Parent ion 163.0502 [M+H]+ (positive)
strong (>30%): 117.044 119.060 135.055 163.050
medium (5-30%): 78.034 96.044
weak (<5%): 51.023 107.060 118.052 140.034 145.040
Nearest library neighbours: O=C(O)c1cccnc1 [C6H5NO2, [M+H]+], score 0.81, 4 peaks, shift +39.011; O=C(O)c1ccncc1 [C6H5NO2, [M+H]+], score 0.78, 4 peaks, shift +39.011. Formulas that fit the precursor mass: C8H6N2O2 (0.0 ppm). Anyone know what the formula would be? C8H6N2O2. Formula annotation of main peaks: 135.055 C7H7N2O+, 119.060 C7H7N2+, 117.044 C7H5N2+. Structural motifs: carboxylic acid; pyridine; imidazole. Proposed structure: O=C(O)c1ccc2nccn2c1. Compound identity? Imidazo[1,2-a]pyridine-6-carboxylic acid. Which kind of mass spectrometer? Orbitrap ID-X. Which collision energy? 45% (normalized).
